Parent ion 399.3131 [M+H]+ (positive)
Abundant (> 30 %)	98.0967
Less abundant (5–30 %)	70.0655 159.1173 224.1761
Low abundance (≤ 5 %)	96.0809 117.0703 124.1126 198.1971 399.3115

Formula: C24H38N4O
Fragments: 224.1761 C12H22N3O+; 159.1173 C12H15+; 98.0967 C6H12N+
Smiles: CC(NC(=O)NC1CCN(C2CCN(C)CC2)CC1)c1ccc2c(c1)CCCC2
Instrument: Bruker timsTOF Pro 2
Collision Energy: 40 eV
Ccs: 206.8
